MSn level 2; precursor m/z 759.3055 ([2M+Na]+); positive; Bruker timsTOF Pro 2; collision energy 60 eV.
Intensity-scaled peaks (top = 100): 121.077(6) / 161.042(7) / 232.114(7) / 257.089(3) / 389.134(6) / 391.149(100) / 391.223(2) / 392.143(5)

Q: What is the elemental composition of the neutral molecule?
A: C16H19F3N6O
Q: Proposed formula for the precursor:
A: C32H38F6N12NaO2+
Q: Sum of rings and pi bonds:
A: 9
Q: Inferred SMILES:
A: C1CN(c2cccc(C(F)(F)F)c2)CCN1C(=O)NCc1ncn(C)n1
